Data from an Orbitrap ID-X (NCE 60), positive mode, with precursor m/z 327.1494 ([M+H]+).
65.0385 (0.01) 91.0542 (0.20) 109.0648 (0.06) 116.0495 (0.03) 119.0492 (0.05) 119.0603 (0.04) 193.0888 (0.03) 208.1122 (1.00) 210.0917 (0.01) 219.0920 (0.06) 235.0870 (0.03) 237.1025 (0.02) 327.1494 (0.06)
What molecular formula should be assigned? C22H18N2O
Molecular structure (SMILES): O=c1c2ccccc2nc(-c2ccccc2C)n1-c1cccc(C)c1
